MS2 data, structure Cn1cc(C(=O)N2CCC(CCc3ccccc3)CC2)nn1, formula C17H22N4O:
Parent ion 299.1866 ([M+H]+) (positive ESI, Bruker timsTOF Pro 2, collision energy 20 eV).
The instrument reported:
m/e	INTENSITY	Annotation
188.1439	1.00	C13H18N+
84.0450	0.29	C4H6NO+
271.1812	0.20
299.1873	0.09	C17H23N4O+
243.1861	0.07
70.0658	0.02	C4H8N+
91.0546	0.02	C7H7+
228.1512	0.02
